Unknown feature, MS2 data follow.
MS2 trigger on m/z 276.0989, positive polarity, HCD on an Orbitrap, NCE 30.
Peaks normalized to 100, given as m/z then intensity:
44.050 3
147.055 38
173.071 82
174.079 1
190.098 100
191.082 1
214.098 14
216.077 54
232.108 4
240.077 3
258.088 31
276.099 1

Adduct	[M+H]+
Neutral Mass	275.0906
Precursor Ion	C13H14N3O4+
Fragments	258.088 C13H12N3O3+; 232.108 C12H14N3O2+; 216.077 C11H10N3O2+; 214.098 C12H12N3O+; 190.098 C10H12N3O+; 173.071 C10H9N2O+; 147.055 C8H7N2O+
Neutral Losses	H2O (water) to 258.088, CO2 (carbon dioxide) to 232.108, C2H4O2 (acetic acid) to 216.077
Formula	C13H13N3O4
Rdbe	9
Class	Diazanaphthalenes / Benzodiazines
Groups	carboxylic acid, amide, benzene ring, pyrimidine
Smiles	CC(NC(=O)CC(=O)O)c1nc(=O)c2ccccc2[nH]1
